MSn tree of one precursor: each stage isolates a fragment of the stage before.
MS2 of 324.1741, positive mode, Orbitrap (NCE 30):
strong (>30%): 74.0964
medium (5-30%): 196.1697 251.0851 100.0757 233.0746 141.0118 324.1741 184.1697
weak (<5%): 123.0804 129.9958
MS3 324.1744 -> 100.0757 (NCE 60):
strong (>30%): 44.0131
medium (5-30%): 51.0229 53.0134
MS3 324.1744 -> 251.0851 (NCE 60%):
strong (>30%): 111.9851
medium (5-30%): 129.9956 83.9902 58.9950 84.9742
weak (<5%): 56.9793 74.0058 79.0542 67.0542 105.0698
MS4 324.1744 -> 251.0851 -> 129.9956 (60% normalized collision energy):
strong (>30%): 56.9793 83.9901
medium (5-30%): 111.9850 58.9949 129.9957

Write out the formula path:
C16H26N3O2S+ -(C11H16N2OS)-> C5H10NO+
C16H26N3O2S+ -(C4H11N)-> C12H15N2O2S+
- Name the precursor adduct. [M+H]+
- Which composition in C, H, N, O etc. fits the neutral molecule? C16H25N3O2S
- What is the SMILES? CCN(CC)C(=O)CCC1CCN(C(=O)c2ccsn2)CC1
